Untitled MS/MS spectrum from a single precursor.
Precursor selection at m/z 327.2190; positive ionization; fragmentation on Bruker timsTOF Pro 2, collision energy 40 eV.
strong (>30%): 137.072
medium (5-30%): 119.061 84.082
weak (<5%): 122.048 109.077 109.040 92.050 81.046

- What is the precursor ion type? [M+H]+
- formula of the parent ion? C19H27N4O+
- Determine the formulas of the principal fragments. 137.072 C7H9N2O+; 119.061 C7H7N2+; 109.077 C6H9N2+; 84.082 C5H10N+
- Determine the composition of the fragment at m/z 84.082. C5H10N+
- Which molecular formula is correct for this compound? C19H26N4O
- Which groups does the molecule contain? amide; aniline nitrogen; benzene ring; piperidine; pyrazole
- Give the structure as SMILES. Cc1cccc(NC2CCN(C(=O)c3cn[nH]c3C(C)C)CC2)c1
